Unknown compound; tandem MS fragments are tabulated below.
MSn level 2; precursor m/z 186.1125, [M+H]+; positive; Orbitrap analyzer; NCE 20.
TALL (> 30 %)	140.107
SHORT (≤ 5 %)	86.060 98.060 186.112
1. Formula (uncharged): C9H15NO3
2. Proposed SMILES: CC(C)C(C(=O)O)N1CCCC1=O
